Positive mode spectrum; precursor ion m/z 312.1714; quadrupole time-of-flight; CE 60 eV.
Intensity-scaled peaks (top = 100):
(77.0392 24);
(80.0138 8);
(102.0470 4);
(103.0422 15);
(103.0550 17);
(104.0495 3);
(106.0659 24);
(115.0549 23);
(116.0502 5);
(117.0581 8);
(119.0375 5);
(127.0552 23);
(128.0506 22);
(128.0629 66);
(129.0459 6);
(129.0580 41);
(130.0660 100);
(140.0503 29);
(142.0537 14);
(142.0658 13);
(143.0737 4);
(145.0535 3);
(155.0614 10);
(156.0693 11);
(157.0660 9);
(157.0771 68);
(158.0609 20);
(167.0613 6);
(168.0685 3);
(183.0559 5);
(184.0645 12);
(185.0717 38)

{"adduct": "[M+H]+", "formula": "C18H21N3O2", "smiles": "O=C(Cn1nc(-c2ccccc2)ccc1=O)NCC1CCCC1"}
